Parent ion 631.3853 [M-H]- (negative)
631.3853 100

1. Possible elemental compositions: C36H56O9 (+0.2 ppm), C32H58ClF5N2S (-0.6 ppm), C34H61FO5S2 (-3.0 ppm), C30H52ClF3N8O (+3.3 ppm), C28H57FN2O12 (+4.8 ppm); 150 CHNOPSFCl formulas within 5 ppm
2. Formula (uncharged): C36H56O9
3. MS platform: Orbitrap ID-X
4. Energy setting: NCE 20%
